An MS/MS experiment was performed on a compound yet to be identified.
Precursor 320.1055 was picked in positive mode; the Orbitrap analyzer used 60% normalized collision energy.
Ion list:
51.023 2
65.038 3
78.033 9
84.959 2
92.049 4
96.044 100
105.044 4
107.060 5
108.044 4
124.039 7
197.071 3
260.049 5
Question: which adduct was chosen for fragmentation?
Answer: [M+H]+
Question: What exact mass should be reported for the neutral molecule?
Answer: 319.0991
Question: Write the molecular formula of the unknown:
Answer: C15H17N3O3S
Question: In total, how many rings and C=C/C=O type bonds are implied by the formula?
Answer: 9
Question: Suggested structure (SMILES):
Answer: C(C)(C)NS(=O)(=O)c1ccc(NC(=O)c2ccccn2)cc1
Question: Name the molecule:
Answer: N-{4-[(isopropylamino)sulfonyl]phenyl}-2-pyridinecarboxamide
